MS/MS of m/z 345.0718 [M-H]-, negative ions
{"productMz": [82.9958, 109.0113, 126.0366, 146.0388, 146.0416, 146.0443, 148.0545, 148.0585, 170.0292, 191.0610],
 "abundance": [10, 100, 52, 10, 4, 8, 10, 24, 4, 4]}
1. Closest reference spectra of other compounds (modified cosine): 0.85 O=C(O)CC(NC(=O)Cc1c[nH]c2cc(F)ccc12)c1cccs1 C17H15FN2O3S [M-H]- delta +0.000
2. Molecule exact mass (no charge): 346.0787
3. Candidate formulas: C17H15FN2O3S (+1.0 ppm), C10H18ClF2N4O3P (+5.1 ppm), C11H17F3N2O5S (-5.6 ppm), C10H16ClN8O2P (-9.1 ppm); 111 CHNOPSFCl formulas within 10 ppm
4. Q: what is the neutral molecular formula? C17H15FN2O3S
5. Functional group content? carboxylic acid; amide; benzene ring; indole; thiophene; aryl fluoride
6. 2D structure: O=C(O)CC(NC(=O)Cc1c[nH]c2ccc(F)cc12)c1cccs1
7. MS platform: Bruker timsTOF Pro 2
8. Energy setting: 60 eV
9. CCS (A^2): 180.4
